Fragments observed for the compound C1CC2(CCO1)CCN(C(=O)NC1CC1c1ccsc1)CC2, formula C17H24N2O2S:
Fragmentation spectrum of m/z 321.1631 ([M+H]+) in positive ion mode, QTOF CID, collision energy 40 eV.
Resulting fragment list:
{"mass": [79.055,81.070,93.071,95.086,105.070,107.086,109.102,110.098,112.076,121.102,123.027,136.113,139.113,140.108,152.108,154.087,156.139,164.108,182.118,199.145],
 "intensity": [17.8,12.5,39.5,39.8,9.9,14.3,15.6,25.2,25.1,23.9,100.0,9.7,12.0,53.9,50.1,9.8,32.6,23.1,75.0,23.3],
 "assignment": ["C6H7+","C6H9+","C7H9+","C7H11+","C8H9+","C8H11+","C8H13+","C7H12N+","C6H10NO+","C9H13+","C7H7S+","C9H14N+","C9H15O+","C8H14NO+","C9H14NO+","C8H12NO2+","C9H18NO+","C10H14NO+","C10H16NO2+","C10H19N2O2+"]}
